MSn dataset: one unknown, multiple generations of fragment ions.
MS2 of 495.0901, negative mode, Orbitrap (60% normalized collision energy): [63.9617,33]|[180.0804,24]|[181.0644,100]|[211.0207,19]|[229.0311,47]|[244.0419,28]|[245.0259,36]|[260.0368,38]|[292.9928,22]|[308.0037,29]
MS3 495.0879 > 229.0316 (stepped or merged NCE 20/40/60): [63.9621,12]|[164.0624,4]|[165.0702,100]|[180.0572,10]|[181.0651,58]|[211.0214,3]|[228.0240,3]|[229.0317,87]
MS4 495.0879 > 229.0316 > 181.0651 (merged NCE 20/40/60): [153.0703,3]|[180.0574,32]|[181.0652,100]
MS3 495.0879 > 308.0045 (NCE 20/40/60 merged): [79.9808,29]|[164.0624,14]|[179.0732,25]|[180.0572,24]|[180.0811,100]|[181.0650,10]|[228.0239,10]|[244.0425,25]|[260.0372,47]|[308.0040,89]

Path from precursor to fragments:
C21H23N2O8S2- -(C8H13NO4)-> C13H10NO4S2-
Adduct	[M-H]-
Formula	C21H24N2O8S2
Smiles	C(CC)(NS(=O)(=O)c1ccc2c(c1)Cc1cc(S(=O)(=O)NC(CC)C(=O)O)ccc1-2)C(=O)O
